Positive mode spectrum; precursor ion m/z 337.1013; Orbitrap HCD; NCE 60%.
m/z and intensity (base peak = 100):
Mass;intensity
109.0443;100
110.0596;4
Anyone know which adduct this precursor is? [M+H]+. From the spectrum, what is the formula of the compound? C16H17FN2O3S. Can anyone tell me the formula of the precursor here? C16H18FN2O3S+. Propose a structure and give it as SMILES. Cc1cc(OC2CN(S(=O)(=O)Cc3ccc(F)cc3)C2)ccn1. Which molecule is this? 4-({1-[(4-fluorophenyl)methanesulfonyl]azetidin-3-yl}oxy)-2-methylpyridine.
